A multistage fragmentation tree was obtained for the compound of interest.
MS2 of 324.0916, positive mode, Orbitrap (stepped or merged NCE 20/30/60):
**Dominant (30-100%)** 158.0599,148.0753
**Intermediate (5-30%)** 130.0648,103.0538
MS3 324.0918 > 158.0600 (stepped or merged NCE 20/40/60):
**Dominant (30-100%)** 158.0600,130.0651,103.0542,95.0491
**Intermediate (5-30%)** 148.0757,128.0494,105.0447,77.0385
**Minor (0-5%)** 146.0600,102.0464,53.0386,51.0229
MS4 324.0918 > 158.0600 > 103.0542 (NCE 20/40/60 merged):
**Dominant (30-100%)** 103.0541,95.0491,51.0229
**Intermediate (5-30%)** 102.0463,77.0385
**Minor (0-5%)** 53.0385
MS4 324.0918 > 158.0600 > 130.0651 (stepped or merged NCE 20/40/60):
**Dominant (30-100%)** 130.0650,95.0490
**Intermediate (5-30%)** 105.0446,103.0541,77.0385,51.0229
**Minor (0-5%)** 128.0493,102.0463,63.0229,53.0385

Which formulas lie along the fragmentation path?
C16H14N5OS+ -(C6H6N4S)-> C10H8NO+ -(C2HNO)-> C8H7+
C16H14N5OS+ -(C6H6N4S)-> C10H8NO+ -(CO)-> C9H8N+
- Which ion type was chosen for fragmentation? [M+H]+
- What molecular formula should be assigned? C16H13N5OS
- Which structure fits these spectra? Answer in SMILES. Cn1ccc2c(C(=O)Nc3cn[nH]c3-c3nccs3)cccc21
